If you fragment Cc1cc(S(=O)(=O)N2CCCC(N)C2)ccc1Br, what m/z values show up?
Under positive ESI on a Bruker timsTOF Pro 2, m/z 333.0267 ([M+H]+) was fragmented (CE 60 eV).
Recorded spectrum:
89.039 46
90.047 79
142.951 5
168.965 100
196.972 5
CCS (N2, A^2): 170.0
